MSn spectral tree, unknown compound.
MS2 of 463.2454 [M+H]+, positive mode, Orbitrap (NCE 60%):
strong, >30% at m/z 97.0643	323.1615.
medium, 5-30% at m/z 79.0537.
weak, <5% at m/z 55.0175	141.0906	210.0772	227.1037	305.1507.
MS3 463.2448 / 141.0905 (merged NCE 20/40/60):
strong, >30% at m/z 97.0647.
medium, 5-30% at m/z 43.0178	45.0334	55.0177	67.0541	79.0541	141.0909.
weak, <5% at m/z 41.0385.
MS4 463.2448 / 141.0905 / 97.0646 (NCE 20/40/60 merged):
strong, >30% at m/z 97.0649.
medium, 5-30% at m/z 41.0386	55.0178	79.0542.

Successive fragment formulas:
C25H31N6O3+, minus C17H18N6O gives C8H13O2+, minus C2H4O gives C6H9O+
{"formula": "C25H30N6O3", "smiles": "Nc1ccc(-c2nc(N3CC4CCC(C3)O4)c3cnn(C4CCC5(CC4)OCCO5)c3n2)cc1"}
